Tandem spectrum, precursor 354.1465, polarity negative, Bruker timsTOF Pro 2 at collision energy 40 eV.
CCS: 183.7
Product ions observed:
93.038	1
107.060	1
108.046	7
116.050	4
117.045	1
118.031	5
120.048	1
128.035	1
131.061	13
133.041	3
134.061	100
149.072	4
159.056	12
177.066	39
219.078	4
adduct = [M-H]-
formula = C19H21N3O4
smiles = c1cccc2c1OC(C(=O)NCc1c(C)cc(C)[nH]c1=O)CN2C(C)=O
